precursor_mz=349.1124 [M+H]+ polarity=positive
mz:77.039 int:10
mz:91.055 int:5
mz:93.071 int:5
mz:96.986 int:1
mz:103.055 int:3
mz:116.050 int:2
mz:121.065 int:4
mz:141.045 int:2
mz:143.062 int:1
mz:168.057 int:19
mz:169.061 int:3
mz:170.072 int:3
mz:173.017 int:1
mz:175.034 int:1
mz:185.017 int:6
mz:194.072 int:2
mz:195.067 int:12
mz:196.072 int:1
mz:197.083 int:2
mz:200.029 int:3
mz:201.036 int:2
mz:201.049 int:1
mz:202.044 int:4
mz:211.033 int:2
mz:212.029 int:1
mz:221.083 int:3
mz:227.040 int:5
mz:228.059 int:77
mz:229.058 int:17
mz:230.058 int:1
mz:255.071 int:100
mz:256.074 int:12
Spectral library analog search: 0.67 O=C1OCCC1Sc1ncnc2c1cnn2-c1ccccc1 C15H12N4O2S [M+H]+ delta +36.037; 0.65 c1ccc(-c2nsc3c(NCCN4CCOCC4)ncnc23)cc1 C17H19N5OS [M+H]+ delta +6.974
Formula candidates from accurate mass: C19H16N4OS (+1.8 ppm), C9H14F2N10OS (+3.0 ppm), C10H15F2N8O2P (+7.9 ppm), C13H20F4O4S (+9.4 ppm); 98 CHNOPSFCl formulas within 10 ppm
Predicted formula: C19H16N4OS
Best-matching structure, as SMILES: c1(-n2ncc3c(SCCOc4ccccc4)ncnc32)ccccc1
Title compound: 4-[(2-phenoxyethyl)sulfanyl]-1-phenyl-1H-pyrazolo[3,4-d]pyrimidine
Instrument: Bruker timsTOF Pro 2
Energy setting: 40 eV
Collision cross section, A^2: 184.0
